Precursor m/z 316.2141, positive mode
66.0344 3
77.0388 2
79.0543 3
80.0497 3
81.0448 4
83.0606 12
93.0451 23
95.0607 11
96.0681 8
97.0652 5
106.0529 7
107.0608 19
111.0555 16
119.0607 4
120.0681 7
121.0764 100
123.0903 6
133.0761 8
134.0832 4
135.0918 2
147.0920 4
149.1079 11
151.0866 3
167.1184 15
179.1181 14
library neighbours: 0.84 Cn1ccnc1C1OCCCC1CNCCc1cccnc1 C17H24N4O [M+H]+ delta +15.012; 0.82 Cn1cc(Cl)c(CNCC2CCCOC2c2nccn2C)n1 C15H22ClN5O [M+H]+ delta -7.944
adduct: [M+H]+
neutral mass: 315.2059
formula: C17H25N5O
fragments: 179.1181 C10H15N2O+, 167.1184 C9H15N2O+, 121.0764 C7H9N2+, 111.0555 C5H7N2O+, 107.0608 C6H7N2+, 95.0607 C5H7N2+, 93.0451 C5H5N2+, 83.0606 C4H7N2+
groups: secondary amine; imidazole
smiles: Cc1nccnc1C(C)NCC1CCCOC1c1nccn1C
instrument: Bruker timsTOF Pro 2
collision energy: 60 eV
ccs: 175.3
